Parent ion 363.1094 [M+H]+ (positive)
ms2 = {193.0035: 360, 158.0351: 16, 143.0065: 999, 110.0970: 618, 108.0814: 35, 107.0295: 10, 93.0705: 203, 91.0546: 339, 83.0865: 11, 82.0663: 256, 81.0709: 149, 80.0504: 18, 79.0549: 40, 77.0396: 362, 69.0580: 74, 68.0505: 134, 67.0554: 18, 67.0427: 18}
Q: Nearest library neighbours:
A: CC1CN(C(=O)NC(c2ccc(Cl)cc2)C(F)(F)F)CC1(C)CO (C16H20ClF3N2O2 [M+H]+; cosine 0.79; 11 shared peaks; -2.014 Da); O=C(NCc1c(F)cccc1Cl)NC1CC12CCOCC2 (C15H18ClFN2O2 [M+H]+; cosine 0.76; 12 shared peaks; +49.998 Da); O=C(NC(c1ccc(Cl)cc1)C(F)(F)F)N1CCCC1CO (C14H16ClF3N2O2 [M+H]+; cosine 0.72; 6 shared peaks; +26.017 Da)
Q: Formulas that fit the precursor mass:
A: C20H10N8 (-2.0 ppm), C13H24F2O5S2 (-3.3 ppm), C16H18ClF3N2O2 (+3.4 ppm), C9H15ClF4N8O (+7.7 ppm); 116 CHNOPSFCl formulas within 10 ppm
Q: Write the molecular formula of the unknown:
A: C16H18ClF3N2O2
Q: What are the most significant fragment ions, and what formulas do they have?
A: 193.0035 C8H5ClF3+; 110.0970 C7H12N+; 91.0546 C7H7+; 82.0663 C5H8N+; 81.0709 C6H9+
Q: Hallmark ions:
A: 91.0546 = benzyl/tropylium
Q: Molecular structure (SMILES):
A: O=C(NC(c1ccc(Cl)cc1)C(F)(F)F)N1CCC2CCC(O)C21
Q: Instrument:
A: Bruker timsTOF Pro 2
Q: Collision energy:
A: 60 eV
Q: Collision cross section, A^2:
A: 181.6
